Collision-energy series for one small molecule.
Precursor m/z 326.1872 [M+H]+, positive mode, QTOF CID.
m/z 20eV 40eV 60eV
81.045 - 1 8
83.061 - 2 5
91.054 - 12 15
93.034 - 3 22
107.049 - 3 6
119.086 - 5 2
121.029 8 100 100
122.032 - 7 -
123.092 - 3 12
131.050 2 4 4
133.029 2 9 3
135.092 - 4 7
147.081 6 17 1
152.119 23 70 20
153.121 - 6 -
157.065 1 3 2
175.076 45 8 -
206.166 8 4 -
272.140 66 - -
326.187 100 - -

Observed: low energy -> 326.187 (C19H24N3O2+) base peak; high energy -> 121.029 (C7H5O2+) base peak.
{"formula": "C19H23N3O2", "smiles": "O=C(c1ccccc1OC1CCC1)N1CCCC(c2ccn[nH]2)C1"}
